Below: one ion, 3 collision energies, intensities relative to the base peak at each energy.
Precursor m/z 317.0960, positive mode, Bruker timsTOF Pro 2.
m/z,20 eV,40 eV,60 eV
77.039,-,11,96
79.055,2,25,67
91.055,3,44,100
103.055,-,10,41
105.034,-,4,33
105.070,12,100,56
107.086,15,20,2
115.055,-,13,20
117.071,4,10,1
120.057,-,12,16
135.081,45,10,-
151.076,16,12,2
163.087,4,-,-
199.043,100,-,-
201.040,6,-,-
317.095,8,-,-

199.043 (C9H11O3S+) is most intense at low collision energy but is overtaken by 91.055 (C7H7+) at high collision energy.
ADDUCT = [M+H]+
FRAGMENTS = 199.043 C9H11O3S+; 135.081 C9H11O+; 120.057 C8H8O+; 117.071 C9H9+; 115.055 C9H7+; 107.086 C8H11+; 105.070 C8H9+; 103.055 C8H7+
FORMULA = C16H16N2O3S
SMILES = COc1ccc(S(=O)(=O)n2cnc3ccccc32)c(C)c1C
